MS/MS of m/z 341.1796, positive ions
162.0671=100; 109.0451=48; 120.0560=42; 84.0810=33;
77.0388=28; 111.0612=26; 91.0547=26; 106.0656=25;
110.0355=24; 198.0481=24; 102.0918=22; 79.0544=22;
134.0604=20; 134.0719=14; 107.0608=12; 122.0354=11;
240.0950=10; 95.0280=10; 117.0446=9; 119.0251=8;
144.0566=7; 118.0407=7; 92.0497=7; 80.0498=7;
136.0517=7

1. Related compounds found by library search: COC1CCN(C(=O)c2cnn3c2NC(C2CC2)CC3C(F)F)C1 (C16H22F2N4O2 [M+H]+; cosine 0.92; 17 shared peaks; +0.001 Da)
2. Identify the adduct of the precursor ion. [M+H]+
3. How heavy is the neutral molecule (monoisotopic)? 340.1711
4. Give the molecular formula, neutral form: C16H22F2N4O2
5. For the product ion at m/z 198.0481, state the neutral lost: C8H17NO
6. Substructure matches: amide, alcohol, piperidine, pyrazole
7. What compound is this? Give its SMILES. O=C(c1cnn2c1NC(C1CC1)CC2C(F)F)N1CCCC(O)C1
8. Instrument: Bruker timsTOF Pro 2
9. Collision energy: 60 eV
